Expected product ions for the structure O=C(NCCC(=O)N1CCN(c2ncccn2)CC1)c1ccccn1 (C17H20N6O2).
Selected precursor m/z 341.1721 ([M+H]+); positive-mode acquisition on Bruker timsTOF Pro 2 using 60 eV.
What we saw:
78.034   100; 95.061   5; 105.045   5; 106.029   61; 117.058   9; 122.072   46; 123.056   16; 132.081   12; 135.055   16; 144.081   5; 148.087   12; 171.020   8
CCS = 185.1
